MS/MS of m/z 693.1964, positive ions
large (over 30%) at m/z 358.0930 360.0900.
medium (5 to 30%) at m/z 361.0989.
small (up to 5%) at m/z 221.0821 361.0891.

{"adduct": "[2M+Na]+", "formula": "C16H18ClN3O3", "smiles": "CNC(=O)C1(COC)CCCN1C(=O)c1cc(C#N)ccc1Cl", "instrument": "Bruker timsTOF Pro 2", "collision_energy": "60 eV", "ccs": "250.0"}
